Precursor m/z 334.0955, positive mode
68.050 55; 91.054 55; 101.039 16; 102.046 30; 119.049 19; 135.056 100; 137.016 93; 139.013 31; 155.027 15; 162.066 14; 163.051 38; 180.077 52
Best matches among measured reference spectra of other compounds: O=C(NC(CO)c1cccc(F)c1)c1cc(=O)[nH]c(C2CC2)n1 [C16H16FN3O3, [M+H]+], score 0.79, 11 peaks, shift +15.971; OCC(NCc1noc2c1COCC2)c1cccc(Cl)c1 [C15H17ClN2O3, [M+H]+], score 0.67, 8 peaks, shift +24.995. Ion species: [M+H]+. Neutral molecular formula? C16H16ClN3O3. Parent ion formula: C16H17ClN3O3+. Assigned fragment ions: 137.016 C8H6Cl+; 135.056 C7H7N2O+; 91.054 C7H7+. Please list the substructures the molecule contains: amide; alcohol; benzene ring; pyrimidine; aryl chloride. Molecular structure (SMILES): O=C(NC(CO)c1cccc(Cl)c1)c1cc(=O)[nH]c(C2CC2)n1. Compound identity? N-[1-(3-chlorophenyl)-2-hydroxyethyl]-2-cyclopropyl-6-oxo-1,6-dihydropyrimidine-4-carboxamide. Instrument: Bruker timsTOF Pro 2. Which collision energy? 40 eV. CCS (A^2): 186.0.
